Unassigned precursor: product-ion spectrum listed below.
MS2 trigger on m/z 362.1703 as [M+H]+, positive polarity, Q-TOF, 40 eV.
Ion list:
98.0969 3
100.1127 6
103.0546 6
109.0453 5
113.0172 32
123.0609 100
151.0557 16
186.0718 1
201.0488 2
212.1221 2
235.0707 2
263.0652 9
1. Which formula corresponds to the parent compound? C19H24FN3OS
2. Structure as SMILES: CC1CCN(Cc2csc(NC(=O)CCc3ccccc3F)n2)CC1
